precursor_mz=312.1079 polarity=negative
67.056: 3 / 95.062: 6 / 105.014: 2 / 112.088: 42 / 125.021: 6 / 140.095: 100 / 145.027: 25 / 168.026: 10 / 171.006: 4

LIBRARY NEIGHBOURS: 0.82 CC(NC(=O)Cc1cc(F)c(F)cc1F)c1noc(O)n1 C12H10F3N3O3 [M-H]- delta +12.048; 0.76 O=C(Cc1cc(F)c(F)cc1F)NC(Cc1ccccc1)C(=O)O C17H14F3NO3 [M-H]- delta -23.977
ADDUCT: [M-H]-
FORMULA: C13H14F3N5O
RDBE: 8
GROUPS: amide, benzene ring, aryl fluoride
SMILES: CCCC(NC(=O)Cc1cc(F)c(F)cc1F)c1nnn[nH]1
INSTRUMENT: Bruker timsTOF Pro 2
COLLISION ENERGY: 40 eV
CCS: 172.8
